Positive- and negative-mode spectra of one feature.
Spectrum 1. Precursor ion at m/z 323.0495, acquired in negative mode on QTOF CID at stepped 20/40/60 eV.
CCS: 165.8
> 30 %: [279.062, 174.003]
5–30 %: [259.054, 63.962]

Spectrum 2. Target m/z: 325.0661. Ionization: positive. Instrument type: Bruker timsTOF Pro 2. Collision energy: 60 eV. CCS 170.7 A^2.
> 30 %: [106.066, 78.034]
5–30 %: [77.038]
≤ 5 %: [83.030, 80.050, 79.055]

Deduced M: 324.0568 from 323.0495 as [M-H]-; 324.0588 from 325.0661 as [M+H]+.
1. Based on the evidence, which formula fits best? C14H13FN2O4S
2. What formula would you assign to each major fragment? from the [M-H]- precursor, 279.062 C13H12FN2O2S-, 259.054 C13H11N2O2S-, 174.003 C6H5FNO2S-, 63.962 O2S-
3. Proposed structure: O=C(O)c1cc(S(=O)(=O)NC(C)c2ccccn2)ccc1F
4. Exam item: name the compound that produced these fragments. 2-fluoro-5-{[1-(pyridin-2-yl)ethyl]sulfamoyl}benzoic acid
